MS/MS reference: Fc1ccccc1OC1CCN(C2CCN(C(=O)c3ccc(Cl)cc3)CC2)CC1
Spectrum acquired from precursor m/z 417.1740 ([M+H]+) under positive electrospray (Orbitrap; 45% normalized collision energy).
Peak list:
84.0804 4
124.1117 10
138.9942 100
168.0210 3
208.1132 3
222.0681 21
